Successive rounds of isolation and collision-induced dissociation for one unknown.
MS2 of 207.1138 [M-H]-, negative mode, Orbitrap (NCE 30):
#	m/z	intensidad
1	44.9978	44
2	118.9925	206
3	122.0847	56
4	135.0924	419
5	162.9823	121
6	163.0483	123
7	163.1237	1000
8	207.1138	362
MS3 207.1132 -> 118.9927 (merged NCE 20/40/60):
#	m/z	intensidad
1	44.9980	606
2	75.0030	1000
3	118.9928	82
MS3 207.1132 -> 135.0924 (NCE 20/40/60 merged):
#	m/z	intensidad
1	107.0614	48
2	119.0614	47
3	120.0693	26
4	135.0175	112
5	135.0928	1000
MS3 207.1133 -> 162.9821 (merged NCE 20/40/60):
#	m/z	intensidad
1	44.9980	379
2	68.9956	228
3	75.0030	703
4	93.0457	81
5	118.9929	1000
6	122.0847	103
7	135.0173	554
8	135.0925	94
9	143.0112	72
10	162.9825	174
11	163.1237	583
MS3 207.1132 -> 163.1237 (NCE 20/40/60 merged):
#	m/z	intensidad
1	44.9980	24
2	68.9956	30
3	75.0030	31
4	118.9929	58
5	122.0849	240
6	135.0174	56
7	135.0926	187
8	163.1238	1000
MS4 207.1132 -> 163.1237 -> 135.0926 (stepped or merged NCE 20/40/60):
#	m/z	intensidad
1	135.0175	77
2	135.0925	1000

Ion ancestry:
C11H15N2O2- -(C3H4O2)-> C8H11N2-
C11H15N2O2- -(CO2)-> C10H15N2- -(C2H4)-> C8H11N2-
Question: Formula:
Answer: C11H16N2O2
Question: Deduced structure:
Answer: CC(C)c1nc2c([nH]1)CC(C(=O)O)CC2
